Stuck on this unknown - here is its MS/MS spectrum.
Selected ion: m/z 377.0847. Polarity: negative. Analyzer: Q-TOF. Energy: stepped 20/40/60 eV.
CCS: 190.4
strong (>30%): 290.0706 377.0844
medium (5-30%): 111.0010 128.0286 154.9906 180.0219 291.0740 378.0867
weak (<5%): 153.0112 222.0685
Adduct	[M-H]-
Precursor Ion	C17H18ClN4O2S-
Fragments	180.0219 C9H7ClNO-, 128.0286 C4H6N3S-, 111.0010 C6H4Cl-
Formula	C17H19ClN4O2S
Rdbe	10
Groups	amide, benzene ring, piperidine, aryl chloride
Smiles	CCc1nnc(NC(=O)C2CCCN(C(=O)c3ccc(Cl)cc3)C2)s1
Name	1-(4-chlorobenzoyl)-N-(5-ethyl-1,3,4-thiadiazol-2-yl)piperidine-3-carboxamide
